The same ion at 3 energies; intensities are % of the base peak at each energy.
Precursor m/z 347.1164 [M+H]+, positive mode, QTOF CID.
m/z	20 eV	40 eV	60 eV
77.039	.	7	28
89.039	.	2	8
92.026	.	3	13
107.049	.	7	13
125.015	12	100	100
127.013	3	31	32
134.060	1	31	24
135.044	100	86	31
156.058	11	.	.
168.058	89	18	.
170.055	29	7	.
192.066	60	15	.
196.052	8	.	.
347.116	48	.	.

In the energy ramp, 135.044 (C8H7O2+) starts as the base peak and 125.015 (C7H6Cl+) ends as it.
Q: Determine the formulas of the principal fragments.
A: 192.066 C10H10NO3+, 168.058 C9H11ClN+, 156.058 C8H11ClN+, 135.044 C8H7O2+, 134.060 C8H8NO+, 125.015 C7H6Cl+, 107.049 C7H7O+, 77.039 C6H5+
Q: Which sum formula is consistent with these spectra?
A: C18H19ClN2O3
Q: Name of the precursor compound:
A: 2-{[(2-chlorophenyl)methyl](methyl)amino}-N-(4-methoxybenzoyl)acetamide
Q: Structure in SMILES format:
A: COc1ccc(C(=O)NC(=O)CN(C)Cc2ccccc2Cl)cc1
